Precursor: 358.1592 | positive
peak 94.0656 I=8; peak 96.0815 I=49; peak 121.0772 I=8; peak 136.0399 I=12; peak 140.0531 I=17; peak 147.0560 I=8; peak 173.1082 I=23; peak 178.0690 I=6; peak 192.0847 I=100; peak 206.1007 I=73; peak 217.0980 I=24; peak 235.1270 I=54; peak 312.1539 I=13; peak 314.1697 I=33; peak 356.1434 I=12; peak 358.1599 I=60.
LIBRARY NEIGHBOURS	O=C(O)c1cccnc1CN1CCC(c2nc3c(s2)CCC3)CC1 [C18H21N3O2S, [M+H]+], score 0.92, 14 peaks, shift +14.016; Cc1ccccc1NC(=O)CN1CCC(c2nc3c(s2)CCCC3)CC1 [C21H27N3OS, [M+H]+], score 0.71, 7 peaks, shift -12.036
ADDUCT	[M+H]+
CANDIDATE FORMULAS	C19H23N3O2S (+2.3 ppm), C18H28ClNO2S (-2.8 ppm), C16H21F2N3O4 (+5.4 ppm); 66 CHNOPSFCl formulas within 10 ppm
FORMULA	C19H23N3O2S
FRAGMENTS	314.1697 C18H24N3S+, 235.1270 C13H19N2S+, 217.0980 C12H13N2O2+, 206.1007 C12H16NS+, 192.0847 C11H14NS+, 173.1082 C11H13N2+, 140.0531 C7H10NS+, 96.0815 C6H10N+
SMILES	c1(CN2CCC(c3nc4c(s3)CCCC4)CC2)ncccc1C(=O)O
INSTRUMENT	Bruker timsTOF Pro 2
COLLISION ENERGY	40 eV
CCS	183.3
